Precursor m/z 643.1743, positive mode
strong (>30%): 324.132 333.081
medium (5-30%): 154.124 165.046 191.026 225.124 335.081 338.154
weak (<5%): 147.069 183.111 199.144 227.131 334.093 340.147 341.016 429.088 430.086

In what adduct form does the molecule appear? [2M+Na]+
Neutral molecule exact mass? 310.0922
Elemental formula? C13H18N4OS2
Structure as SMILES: Cc1csc(C(C)NC(=O)NC(C)c2nc(C)cs2)n1
Proper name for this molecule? 1,3-bis[1-(4-methyl-1,3-thiazol-2-yl)ethyl]urea
Instrument: Bruker timsTOF Pro 2
Energy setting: 20/40/60 eV combined
Collision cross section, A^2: 248.1
